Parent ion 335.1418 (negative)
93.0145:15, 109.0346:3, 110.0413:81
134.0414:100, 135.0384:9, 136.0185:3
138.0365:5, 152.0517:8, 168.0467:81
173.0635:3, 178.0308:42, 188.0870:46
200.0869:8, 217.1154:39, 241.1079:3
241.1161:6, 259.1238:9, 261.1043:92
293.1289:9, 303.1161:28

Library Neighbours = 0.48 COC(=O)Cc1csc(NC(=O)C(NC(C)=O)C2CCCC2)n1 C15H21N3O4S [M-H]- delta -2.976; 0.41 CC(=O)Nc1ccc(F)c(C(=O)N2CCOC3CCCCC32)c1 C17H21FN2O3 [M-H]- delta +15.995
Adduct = [M-H]-
Neutral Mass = 336.1485
Formula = C17H21FN2O4
Fragments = 303.1161 C16H16FN2O3-, 261.1043 C14H14FN2O2-, 217.1154 C13H14FN2-, 188.0870 C12H11FN-, 178.0308 C9H5FNO2-, 168.0467 C8H7FNO2-, 134.0414 C8H5FN-, 110.0413 C6H5FN-
Groups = ester, amide, methoxy, benzene ring, piperidine, aryl fluoride
Smiles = COC(=O)c1ccc(F)cc1NC(=O)CC1CCCCN1C(C)=O
Instrument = Bruker timsTOF Pro 2
Collision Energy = 40 eV
Ccs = 178.5
